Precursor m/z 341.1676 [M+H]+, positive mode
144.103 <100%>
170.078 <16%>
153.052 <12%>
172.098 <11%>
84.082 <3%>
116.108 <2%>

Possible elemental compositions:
C10H22F2N8OS (-0.6 ppm), C17H22F2N2O3 (+1.4 ppm), C15H24F4N2S (+2.0 ppm), C17H25FN2O2S (-5.2 ppm), C16H30Cl2O3 (+9.2 ppm); 44 CHNOPSFCl formulas within 10 ppm
Determine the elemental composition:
C17H22F2N2O3
Assigned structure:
COCC(=O)NC(C(=O)NC1CC1c1c(F)cccc1F)C(C)C
Which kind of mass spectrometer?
Bruker timsTOF Pro 2
Which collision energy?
20 eV
Collision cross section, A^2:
253.1
